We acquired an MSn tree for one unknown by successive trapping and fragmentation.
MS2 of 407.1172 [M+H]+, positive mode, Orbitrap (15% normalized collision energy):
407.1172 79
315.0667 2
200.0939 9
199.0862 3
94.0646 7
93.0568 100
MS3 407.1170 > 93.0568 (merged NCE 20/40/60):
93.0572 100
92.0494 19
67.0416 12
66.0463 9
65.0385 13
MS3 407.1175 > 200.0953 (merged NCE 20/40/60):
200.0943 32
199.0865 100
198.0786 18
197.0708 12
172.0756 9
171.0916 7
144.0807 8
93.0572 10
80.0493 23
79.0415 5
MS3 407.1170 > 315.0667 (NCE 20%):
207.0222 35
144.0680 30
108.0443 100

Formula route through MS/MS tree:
C21H19N4O3S+ -(C15H12N3O3S)-> C6H7N+
C21H19N4O3S+ -(C9H7N2O2S)-> C12H12N2O+
1. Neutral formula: C21H18N4O3S
2. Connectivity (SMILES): O=S(=O)(Nc1ccc(OCc2ccncc2)cc1)c1cnn(-c2ccccc2)c1
